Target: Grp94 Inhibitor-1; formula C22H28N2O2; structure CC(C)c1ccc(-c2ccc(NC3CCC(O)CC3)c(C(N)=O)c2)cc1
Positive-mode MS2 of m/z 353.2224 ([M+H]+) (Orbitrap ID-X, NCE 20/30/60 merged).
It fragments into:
238.123:100[C16H16NO+] 210.128:43[C15H16N+] 318.186:31[C22H24NO+] 336.196:28[C22H26NO2+] 353.223:14[C22H29N2O2+] 300.175:14[C22H22N+] 81.070:14[C6H9+] 168.081:14[C12H10N+] 167.073:13[C12H9N+] 255.150:8[C16H19N2O+] 284.144:5[C21H18N+] 79.054:5[C6H7+] 195.105:5[C14H13N+] 285.152:4[C21H19N+] 248.144:3[C18H18N+] 170.097:3[C12H12N+]
